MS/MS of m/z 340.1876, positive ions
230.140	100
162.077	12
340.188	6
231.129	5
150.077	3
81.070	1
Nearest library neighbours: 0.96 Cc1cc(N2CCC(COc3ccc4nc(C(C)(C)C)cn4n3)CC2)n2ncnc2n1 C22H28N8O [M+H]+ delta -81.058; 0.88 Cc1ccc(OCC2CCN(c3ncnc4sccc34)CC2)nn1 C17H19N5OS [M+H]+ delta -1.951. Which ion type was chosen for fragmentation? [M+H]+. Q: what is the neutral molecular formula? C17H21N7O. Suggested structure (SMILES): Cc1cc(OCC2CCN(c3cc(C)nc4ncnn34)CC2)ncn1. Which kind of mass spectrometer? Orbitrap ID-X. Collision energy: NCE 30.
